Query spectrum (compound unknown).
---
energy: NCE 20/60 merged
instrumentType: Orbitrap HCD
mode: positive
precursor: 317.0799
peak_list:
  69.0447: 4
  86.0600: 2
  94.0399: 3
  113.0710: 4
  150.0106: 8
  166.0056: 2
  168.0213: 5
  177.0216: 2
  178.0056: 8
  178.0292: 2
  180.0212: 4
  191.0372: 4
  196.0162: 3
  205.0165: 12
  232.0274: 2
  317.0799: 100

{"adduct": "[M+H]+", "fragments": "205.0165 C10H6ClN2O+; 94.0399 C4H4N3+", "formula": "C15H13ClN4O2", "smiles": "Clc1ccc2c(c1)C=Nc1c(ncnc1N1CCOCC1)O2", "name": "8-chloro-4-(4-morpholinyl)pyrimido[4,5-b][1,4]benzoxazepine"}
